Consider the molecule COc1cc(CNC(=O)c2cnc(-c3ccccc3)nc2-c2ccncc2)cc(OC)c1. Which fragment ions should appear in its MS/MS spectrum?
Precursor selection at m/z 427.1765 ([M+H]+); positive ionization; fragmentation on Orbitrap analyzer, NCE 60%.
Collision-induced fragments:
91.054,18 C7H7+;93.070,2 C7H9+;95.049,8 C6H7O+;105.045,3;108.057,4 C7H8O+;121.065,13 C8H9O+;151.075,100 C9H11O2+;233.095,6
260.082,16 C16H10N3O+
